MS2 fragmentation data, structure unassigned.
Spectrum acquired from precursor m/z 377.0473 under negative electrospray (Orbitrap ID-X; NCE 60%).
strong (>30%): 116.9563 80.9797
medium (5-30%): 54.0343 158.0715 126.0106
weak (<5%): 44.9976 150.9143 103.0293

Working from [M+HCOO]-: M = 377.0473 - 44.9982 = 332.0491 Da.
Accurate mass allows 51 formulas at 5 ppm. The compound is C15H13ClN4OS (-2.3 ppm, 11 rings plus double bonds).
Breaking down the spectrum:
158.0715 C9H8N3-, loss of C7H6ClNO3S
116.9563 C4H2ClS-, loss of C12H12N4O3
80.9797 C4HS-, loss of C12H13ClN4O3
Fragment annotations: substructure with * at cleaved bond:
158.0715 *c1cc(-c2ccncc2)nn1C
116.9563 *c1ccc(Cl)s1
80.9797 *c1ccc(*)s1
The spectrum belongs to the C15H13ClN4OS compound Cn1nc(-c2ccncc2)cc1CNC(=O)c1ccc(Cl)s1.
